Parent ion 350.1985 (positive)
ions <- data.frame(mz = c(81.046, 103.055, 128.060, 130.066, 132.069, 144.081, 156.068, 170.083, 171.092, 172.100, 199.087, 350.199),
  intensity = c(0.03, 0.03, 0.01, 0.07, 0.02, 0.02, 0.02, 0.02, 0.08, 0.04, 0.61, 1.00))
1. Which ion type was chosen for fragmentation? [M+H]+
2. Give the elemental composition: C20H23N5O
3. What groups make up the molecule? amide; benzene ring; piperidine; pyrazole
4. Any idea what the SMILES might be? O=C(c1ccc(-n2nc(C)cc2C)cc1)N1CCCC(c2cn[nH]c2)C1
5. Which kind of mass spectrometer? Bruker timsTOF Pro 2
6. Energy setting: stepped 20/40/60 eV
